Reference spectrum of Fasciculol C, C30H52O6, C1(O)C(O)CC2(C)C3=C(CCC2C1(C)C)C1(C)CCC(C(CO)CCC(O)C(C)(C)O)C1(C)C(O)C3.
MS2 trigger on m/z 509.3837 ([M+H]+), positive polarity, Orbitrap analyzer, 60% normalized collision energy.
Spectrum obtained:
107.0854 (100), 159.1169 (86), 119.0854 (82), 95.0854 (82), 109.1010 (73), 133.1012 (67), 121.1011 (65), 93.0697 (62), 105.0697 (59), 171.1170 (55), 173.1327 (55), 145.1012 (53), 157.1012 (51), 81.0697 (47), 147.1168 (46), 199.1484 (42)
